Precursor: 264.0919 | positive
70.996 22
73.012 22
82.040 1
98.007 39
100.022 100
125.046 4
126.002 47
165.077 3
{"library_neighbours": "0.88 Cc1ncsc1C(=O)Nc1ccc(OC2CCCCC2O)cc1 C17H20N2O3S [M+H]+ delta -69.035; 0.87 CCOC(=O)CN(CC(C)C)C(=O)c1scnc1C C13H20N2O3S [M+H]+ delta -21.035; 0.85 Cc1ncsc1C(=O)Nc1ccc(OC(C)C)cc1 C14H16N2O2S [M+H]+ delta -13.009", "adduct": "[M+H]+", "formula": "C11H13N5OS", "precursor_ion": "C11H14N5OS+", "rdbe": "8", "smiles": "Cc1ncsc1C(=O)Nc1nnc(C)n1C1CC1", "instrument": "Bruker timsTOF Pro 2", "collision_energy": "60 eV", "ccs": "157.8"}
